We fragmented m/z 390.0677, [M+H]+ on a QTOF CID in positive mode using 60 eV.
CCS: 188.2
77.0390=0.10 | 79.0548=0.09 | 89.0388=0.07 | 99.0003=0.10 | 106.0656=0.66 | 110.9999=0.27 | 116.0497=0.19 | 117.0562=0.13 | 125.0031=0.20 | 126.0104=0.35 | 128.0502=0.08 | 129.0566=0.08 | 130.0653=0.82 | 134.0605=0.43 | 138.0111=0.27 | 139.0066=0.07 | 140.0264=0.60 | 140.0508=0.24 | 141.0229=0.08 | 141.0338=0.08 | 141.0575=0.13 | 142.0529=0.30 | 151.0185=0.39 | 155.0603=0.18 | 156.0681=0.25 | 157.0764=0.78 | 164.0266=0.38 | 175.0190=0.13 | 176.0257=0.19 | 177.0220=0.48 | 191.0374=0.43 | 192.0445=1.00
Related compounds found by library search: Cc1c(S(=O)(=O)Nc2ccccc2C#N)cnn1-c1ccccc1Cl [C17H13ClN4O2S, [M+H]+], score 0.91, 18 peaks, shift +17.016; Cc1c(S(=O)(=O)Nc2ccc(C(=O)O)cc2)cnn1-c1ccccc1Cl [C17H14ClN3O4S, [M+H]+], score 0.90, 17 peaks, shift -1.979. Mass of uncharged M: 389.0601. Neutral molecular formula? C18H16ClN3O3S. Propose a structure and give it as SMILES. Cc1c(S(=O)(=O)Nc2ccc3c(c2)COC3)cnn1-c1ccccc1Cl. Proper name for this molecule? 1-(2-chlorophenyl)-N-(1,3-dihydro-2-benzofuran-5-yl)-5-methyl-1H-pyrazole-4-sulfonamide.
